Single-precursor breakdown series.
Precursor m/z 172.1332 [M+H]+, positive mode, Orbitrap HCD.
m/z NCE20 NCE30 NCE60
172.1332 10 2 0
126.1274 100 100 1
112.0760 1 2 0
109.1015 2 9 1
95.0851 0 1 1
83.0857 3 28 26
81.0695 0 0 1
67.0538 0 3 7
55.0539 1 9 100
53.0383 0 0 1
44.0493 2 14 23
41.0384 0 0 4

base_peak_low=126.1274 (C8H16N+); base_peak_high=55.0539 (C4H7+)
fragments: 126.1274 C8H16N+; 83.0857 C6H11+; 55.0539 C4H7+; 44.0493 C2H6N+
formula: C9H17NO2
smiles: C1CCCCC1CC(N)C(=O)O
